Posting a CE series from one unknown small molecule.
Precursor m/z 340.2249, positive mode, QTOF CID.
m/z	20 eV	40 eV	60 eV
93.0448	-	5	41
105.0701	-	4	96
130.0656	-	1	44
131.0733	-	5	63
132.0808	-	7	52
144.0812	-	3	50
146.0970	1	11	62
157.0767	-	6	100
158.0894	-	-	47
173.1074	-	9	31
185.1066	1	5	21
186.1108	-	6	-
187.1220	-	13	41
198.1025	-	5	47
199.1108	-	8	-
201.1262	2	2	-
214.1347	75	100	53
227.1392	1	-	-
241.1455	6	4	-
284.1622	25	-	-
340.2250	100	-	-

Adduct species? [M+H]+. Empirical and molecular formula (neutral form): C18H25N7. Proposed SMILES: Cc1ccc(C)c(-n2ncc(NCc3nnnn3C(C)(C)C)c2C)c1. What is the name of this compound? N-[(1-tert-butyl-1H-1,2,3,4-tetrazol-5-yl)methyl]-1-(2,5-dimethylphenyl)-5-methyl-1H-pyrazol-4-amine.
